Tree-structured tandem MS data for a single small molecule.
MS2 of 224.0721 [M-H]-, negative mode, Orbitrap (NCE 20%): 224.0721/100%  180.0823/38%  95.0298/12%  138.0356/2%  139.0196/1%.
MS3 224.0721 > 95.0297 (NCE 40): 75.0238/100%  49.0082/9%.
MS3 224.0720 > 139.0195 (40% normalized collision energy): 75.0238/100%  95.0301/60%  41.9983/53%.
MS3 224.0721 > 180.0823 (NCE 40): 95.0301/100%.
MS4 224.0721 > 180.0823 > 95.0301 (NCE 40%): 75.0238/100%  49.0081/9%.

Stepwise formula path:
C11H11FNO3- -(C5H7NO3)-> C6H4F-
C11H11FNO3- -(CO2)-> C10H11FNO- -(C4H7NO)-> C6H4F-
- Formula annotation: C11H12FNO3
- Suggested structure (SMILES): CC(C)(NC(=O)c1ccc(F)cc1)C(=O)O
